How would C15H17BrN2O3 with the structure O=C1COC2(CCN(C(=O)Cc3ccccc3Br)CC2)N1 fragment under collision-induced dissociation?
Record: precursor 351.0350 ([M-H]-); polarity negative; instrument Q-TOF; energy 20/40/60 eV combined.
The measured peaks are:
MZ & Rel. Int. \\
78.919 & 12 \\
96.046 & 24 \\
97.077 & 2 \\
108.045 & 27 \\
126.056 & 38 \\
138.056 & 27 \\
155.083 & 40 \\
168.966 & 3 \\
211.972 & 12 \\
321.025 & 4 \\
351.035 & 100 \\
CCS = 180.4
